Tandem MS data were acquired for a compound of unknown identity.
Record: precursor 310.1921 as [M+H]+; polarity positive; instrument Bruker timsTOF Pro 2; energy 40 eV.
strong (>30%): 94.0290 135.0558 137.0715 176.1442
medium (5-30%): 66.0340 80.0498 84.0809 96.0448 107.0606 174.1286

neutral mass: 309.1841
fragments: 176.1442 C12H18N+, 174.1286 C12H16N+, 137.0715 C7H9N2O+, 135.0558 C7H7N2O+, 107.0606 C6H7N2+, 96.0448 C5H6NO+, 84.0809 C5H10N+, 66.0340 C4H4N+
diagnostic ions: 84.0809 = tetrahydropyridinium (piperidine type)
formula: C19H23N3O
smiles: Cc1ccc(C2CCN(C(=O)c3cnc(C)nc3C)CC2)cc1
